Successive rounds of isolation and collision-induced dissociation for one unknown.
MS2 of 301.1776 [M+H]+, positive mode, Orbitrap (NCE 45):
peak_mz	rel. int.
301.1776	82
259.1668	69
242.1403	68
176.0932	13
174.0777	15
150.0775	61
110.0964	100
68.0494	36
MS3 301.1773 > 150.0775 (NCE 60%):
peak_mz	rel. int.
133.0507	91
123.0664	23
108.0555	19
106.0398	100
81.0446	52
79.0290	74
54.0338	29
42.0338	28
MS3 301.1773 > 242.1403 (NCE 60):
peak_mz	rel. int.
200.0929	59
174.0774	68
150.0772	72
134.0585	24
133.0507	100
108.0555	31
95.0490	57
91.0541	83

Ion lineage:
C15H21N6O+ -(C9H13NO)-> C6H8N5+
C15H21N6O+ -(C2H5NO)-> C13H16N5+
- Assigned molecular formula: C15H20N6O
- Connectivity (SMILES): CC(=O)N1CC2CC(C)N(c3ncnc4ncn(C)c34)C2C1
- Compound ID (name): 1-[2-methyl-1-(7-methyl-7H-purin-6-yl)-octahydropyrrolo[2,3-c]pyrrol-5-yl]ethan-1-one
